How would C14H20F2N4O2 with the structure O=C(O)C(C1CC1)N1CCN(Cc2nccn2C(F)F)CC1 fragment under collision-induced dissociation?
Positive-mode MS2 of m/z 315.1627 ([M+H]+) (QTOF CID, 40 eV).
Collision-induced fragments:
```
98.084=1.00
197.129=0.12
153.139=0.07
97.077=0.06
110.097=0.05
70.066=0.05
83.061=0.04
111.093=0.03
124.100=0.02
151.123=0.02
```
